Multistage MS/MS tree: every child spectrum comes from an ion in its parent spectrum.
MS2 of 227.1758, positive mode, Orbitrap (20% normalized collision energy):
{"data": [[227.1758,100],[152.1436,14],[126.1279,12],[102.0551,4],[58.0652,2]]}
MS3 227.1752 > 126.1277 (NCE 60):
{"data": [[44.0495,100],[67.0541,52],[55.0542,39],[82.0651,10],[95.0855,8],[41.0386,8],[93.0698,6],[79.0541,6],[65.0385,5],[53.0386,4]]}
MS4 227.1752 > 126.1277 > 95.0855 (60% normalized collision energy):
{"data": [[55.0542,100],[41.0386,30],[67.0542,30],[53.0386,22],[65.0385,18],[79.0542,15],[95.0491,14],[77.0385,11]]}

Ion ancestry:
C12H23N2O2+ -(C4H7NO2)-> C8H16N+ -(CH5N)-> C7H11+
Question: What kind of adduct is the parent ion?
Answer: [M+H]+
Question: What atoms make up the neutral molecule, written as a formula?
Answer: C12H22N2O2
Question: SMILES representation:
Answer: CN1CCN(CC(=O)O)C2(CCCCC2)C1
